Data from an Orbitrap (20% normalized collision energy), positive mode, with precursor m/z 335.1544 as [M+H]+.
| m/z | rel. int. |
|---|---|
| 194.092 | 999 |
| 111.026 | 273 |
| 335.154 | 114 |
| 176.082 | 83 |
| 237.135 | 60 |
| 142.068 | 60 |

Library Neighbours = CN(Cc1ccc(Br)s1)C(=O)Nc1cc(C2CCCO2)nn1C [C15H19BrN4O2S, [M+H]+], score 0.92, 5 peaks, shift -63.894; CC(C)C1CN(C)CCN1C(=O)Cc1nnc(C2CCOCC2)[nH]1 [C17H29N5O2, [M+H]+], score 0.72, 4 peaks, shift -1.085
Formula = C16H22N4O2S
Name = 3-methyl-1-[1-methyl-3-(oxolan-2-yl)-1H-pyrazol-5-yl]-3-[(5-methylthiophen-2-yl)methyl]urea
Smiles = Cc1ccc(CN(C)C(=O)Nc2cc(C3CCCO3)nn2C)s1
